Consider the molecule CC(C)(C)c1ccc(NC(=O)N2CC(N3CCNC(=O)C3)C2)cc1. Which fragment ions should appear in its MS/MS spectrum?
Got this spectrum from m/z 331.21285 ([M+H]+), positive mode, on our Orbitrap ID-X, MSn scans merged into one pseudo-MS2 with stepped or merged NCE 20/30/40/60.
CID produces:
56.04940:27
85.07585:53
98.08374:37
111.09158:25
128.11808:39
154.09733:100
176.10700:51
331.21251:82
